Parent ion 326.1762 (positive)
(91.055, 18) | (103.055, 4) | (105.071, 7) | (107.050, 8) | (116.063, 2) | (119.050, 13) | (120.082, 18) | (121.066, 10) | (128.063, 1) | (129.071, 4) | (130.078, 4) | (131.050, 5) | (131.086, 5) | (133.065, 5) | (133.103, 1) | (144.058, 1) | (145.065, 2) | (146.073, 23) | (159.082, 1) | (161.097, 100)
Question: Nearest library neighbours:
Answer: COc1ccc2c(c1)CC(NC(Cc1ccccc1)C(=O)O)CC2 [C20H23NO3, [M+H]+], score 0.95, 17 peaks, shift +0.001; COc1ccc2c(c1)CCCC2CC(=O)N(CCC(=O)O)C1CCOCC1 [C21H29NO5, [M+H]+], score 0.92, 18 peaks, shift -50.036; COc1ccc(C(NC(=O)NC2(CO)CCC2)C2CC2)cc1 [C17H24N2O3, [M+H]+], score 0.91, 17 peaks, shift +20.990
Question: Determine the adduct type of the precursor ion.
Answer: [M+H]+
Question: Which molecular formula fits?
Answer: C20H23NO3
Question: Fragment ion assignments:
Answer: 161.097 C11H13O+, 146.073 C10H10O+, 120.082 C8H10N+, 119.050 C8H7O+, 91.055 C7H7+
Question: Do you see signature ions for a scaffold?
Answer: 120.082 = phenylalanine immonium; 91.055 = benzyl/tropylium
Question: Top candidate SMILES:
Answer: COc1cccc2c1CCC(NC(Cc1ccccc1)C(=O)O)C2
Question: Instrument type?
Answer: Bruker timsTOF Pro 2
Question: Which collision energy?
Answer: 40 eV
Question: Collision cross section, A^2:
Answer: 246.2
